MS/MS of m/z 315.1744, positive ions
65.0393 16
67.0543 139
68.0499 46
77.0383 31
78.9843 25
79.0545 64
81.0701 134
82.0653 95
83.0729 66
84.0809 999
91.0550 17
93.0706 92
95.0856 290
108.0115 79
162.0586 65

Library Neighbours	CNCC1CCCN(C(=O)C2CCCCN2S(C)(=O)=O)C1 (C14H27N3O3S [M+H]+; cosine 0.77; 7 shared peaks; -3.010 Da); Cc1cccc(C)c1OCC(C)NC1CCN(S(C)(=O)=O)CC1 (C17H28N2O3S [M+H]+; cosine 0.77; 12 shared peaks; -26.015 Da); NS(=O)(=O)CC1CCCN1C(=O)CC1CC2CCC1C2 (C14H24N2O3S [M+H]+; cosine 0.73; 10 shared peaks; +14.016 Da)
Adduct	[M+H-H2O]+
Neutral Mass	332.1770
Candidate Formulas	C15H28N2O4S (+2.1 ppm), C12H26F2N2O6 (+5.4 ppm), C10H26F2N6O2S (-8.8 ppm), C20H28O2S (-10.0 ppm); 34 CHNOPSFCl formulas within 10 ppm
Formula	C15H28N2O4S
Fragments	95.0856 C7H11+; 84.0809 C5H10N+; 67.0543 C5H7+
Rdbe	3
Smiles	CN(C(=O)CC1(O)CCCCC1)C1CCN(S(C)(=O)=O)CC1
Instrument	Bruker timsTOF Pro 2
Collision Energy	60 eV
Ccs	177.8
